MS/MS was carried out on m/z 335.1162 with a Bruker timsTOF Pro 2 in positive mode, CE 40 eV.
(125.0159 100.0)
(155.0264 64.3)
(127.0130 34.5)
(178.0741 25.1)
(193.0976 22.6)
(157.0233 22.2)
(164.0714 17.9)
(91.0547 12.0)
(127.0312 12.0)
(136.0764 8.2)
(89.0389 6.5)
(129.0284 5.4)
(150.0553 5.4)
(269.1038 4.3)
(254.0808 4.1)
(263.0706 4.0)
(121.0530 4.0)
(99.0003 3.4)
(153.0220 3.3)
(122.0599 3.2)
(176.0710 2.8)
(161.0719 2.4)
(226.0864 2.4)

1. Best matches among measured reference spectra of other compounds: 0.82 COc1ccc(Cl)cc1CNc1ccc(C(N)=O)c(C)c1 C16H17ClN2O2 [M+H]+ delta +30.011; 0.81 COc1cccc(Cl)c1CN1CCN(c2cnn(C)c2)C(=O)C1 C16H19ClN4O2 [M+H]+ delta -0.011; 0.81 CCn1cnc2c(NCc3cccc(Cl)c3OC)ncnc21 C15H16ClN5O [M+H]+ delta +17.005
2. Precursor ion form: [M+H]+
3. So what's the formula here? C17H19ClN2O3
4. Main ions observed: 193.0976 C10H13N2O2+; 178.0741 C9H10N2O2+; 164.0714 C9H10NO2+; 155.0264 C8H8ClO+; 125.0159 C7H6Cl+
5. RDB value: 9
6. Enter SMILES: CNC(=O)c1ccc(OC)c(NCc2cc(Cl)ccc2OC)c1
